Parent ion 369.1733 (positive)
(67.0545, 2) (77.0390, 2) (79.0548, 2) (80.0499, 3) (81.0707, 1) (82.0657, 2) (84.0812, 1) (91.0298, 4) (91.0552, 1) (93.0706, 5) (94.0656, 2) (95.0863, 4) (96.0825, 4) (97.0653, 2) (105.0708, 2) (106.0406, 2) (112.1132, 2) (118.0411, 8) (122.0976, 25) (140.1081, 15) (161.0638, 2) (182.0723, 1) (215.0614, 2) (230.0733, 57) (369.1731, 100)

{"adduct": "[M+H]+", "candidate_formulas": "C11H24N6O8 (+1.3 ppm), C12H23ClF2N8O (+2.4 ppm), C20H21FN4O2 (+3.2 ppm); 70 CHNOPSFCl formulas within 10 ppm", "formula": "C20H21FN4O2", "fragments": "230.0733 C12H9FN3O+, 96.0825 C6H10N+, 95.0863 C7H11+", "smiles": "Fc1ccc(Oc2ccc(-c3noc(CCC4CCNCC4)n3)cn2)cc1", "instrument": "Bruker timsTOF Pro 2", "collision_energy": "stepped 20/40/60 eV", "ccs": "198.2"}
